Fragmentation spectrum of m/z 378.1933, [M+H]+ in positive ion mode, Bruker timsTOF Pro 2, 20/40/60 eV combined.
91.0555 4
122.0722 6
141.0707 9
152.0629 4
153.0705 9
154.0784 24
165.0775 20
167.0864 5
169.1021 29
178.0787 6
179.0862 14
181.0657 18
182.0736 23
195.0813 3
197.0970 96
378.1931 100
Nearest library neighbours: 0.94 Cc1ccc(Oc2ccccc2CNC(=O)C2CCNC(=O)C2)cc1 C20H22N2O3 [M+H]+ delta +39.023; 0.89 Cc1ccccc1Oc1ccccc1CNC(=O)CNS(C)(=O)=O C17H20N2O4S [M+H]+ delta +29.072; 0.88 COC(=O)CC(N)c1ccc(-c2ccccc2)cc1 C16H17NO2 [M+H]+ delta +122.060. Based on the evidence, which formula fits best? C21H23N5O2. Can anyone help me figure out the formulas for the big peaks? 197.0970 C14H13O+, 169.1021 C13H13+, 154.0784 C12H10+. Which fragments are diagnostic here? 91.0555 = benzyl/tropylium. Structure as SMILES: Cc1cccc(Oc2ccccc2CNC(=O)NC2CCc3ncnn3C2)c1.
